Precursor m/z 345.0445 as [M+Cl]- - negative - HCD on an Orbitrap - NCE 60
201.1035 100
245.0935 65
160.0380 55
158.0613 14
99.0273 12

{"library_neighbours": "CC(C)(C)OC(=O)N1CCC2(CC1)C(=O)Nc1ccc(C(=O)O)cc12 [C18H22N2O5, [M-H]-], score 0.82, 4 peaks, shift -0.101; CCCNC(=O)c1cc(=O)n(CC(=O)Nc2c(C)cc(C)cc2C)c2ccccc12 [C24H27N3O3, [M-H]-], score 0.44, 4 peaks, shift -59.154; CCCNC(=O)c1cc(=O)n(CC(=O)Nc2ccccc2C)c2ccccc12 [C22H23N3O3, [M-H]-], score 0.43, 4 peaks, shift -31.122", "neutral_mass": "310.0752", "formula": "C15H13F3N2S"}
